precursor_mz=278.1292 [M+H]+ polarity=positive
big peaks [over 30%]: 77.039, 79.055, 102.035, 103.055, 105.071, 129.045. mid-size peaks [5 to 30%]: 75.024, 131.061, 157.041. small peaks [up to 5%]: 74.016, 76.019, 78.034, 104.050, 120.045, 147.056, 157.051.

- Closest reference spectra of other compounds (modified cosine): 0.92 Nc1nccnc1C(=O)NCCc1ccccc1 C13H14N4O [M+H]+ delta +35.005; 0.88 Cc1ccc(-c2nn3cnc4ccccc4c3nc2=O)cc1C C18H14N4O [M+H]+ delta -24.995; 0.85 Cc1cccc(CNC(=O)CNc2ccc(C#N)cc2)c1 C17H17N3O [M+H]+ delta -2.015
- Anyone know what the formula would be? C17H15N3O
- Which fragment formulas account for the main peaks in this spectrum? 157.041 C9H5N2O+; 131.061 C8H7N2+; 129.045 C8H5N2+; 105.071 C8H9+; 103.055 C8H7+; 79.055 C6H7+; 77.039 C6H5+; 75.024 C6H3+
- functional_groups: amide; benzene ring
- Compound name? N-(2-phenylethyl)quinoxaline-6-carboxamide
- Compound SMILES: O=C(NCCc1ccccc1)c1ccc2nccnc2c1
- Instrument: Bruker timsTOF Pro 2
- CE: 60 eV
- CCS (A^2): 164.0
